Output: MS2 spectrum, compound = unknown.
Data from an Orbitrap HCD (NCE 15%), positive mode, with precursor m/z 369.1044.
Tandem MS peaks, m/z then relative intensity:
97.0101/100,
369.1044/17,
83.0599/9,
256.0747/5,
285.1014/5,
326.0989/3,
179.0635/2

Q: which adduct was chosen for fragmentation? [M+H]+
Neutral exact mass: 368.0977
Report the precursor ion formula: C15H21N4O3S2+
Which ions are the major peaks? 285.1014 C11H17N4O3S+, 256.0747 C10H14N3O3S+, 97.0101 C5H5S+, 83.0599 C4H7N2+
Q: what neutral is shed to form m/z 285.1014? C4H4S
Anyone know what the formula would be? C15H20N4O3S2
Predicted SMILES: c1ccc(CNC(=O)N2CCC(S(=O)(=O)c3nccn3C)CC2)s1
